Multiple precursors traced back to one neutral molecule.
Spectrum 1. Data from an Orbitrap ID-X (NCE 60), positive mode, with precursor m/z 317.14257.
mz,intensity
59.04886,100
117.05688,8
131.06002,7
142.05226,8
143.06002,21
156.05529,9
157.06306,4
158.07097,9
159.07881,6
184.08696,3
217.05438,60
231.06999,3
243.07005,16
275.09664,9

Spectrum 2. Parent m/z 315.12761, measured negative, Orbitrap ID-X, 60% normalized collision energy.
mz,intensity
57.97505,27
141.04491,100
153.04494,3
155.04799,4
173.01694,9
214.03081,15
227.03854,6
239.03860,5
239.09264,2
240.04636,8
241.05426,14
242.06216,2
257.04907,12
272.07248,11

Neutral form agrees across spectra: 316.1353 from 317.14257 as [M+H]+; 316.1349 from 315.12761 as [M-H]-.
Based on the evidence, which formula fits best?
C16H20N4OS
What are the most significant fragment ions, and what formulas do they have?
from the [M+H]+ precursor, 275.09664 C13H15N4OS+, 243.07005 C12H11N4S+, 217.05438 C10H9N4S+, 117.05688 C8H7N+, 59.04886 C3H7O+
Structure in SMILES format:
COCCn1c(SC(C)C)nnc1-c1c[nH]c2ccccc12
